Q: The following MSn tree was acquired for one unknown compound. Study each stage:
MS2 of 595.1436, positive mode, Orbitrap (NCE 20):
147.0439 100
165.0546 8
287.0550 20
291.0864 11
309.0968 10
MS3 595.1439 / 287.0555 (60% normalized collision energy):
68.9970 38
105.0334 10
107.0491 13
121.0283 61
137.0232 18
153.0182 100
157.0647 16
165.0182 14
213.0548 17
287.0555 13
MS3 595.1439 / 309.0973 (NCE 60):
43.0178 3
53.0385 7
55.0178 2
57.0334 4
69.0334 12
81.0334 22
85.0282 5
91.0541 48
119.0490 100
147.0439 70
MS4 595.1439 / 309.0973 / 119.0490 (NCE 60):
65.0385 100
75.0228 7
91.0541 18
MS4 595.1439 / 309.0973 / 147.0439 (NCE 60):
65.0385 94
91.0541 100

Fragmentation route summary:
C30H27O13+, minus C15H16O7 gives C15H11O6+
C30H27O13+, minus C15H10O6 gives C15H17O7+, minus C7H10O6 gives C8H7O+
C30H27O13+, minus C15H10O6 gives C15H17O7+, minus C6H10O5 gives C9H7O2+
1. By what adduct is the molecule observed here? [M+H]+
2. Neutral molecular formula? C30H26O13
3. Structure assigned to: Tiliroside
4. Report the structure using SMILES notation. O=C(C=Cc1ccc(O)cc1)OCC1OC(Oc2c(-c3ccc(O)cc3)oc3cc(O)cc(O)c3c2=O)C(O)C(O)C1O
5. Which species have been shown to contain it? Quercus ilex, Phlomoides spectabilis, Pteridium aquilinum, among others
